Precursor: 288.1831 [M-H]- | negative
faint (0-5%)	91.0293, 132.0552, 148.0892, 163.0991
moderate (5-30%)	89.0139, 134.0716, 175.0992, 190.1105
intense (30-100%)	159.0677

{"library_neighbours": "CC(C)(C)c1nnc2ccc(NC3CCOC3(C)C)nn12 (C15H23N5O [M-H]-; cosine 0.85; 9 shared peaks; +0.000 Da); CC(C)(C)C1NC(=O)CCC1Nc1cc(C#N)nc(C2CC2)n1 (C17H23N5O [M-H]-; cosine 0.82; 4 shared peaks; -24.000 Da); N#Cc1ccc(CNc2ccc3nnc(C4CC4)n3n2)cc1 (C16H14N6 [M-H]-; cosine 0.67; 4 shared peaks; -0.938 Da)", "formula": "C15H23N5O", "fragments": "190.1105 C9H12N5-, 175.0992 C9H11N4-, 159.0677 C8H7N4-", "smiles": "CC(C)(C)c1nnc2ccc(NCC3CCC(O)C3)nn12", "instrument": "Bruker timsTOF Pro 2", "collision_energy": "60 eV", "ccs": "175.3"}
